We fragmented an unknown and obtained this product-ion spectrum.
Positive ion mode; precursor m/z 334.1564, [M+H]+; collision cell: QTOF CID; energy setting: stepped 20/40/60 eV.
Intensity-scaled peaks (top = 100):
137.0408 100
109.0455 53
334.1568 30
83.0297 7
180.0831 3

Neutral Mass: 333.1489
Precursor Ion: C17H21FN3O3+
Fragments: 137.0408 C8H6FO+, 109.0455 C7H6F+
Diagnostic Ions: 109.0455 = fluorobenzyl
Formula: C17H20FN3O3
Rdbe: 9
Groups: amide, benzene ring, morpholine, aryl fluoride
Name: 4-(3-fluoro-2-methylbenzoyl)-2-[5-(propan-2-yl)-1,3,4-oxadiazol-2-yl]morpholine
Smiles: Cc1c(F)cccc1C(=O)N1CCOC(c2nnc(C(C)C)o2)C1
